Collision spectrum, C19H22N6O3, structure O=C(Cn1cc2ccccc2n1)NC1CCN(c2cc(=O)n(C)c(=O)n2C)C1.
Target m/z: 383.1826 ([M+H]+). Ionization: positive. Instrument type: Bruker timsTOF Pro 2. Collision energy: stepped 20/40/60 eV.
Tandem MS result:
[82.0300] 29
[131.0612] 143
[151.0875] 69
[159.0562] 30
[208.1089] 275
[245.1403] 53
[251.1146] 40
[383.1844] 1000
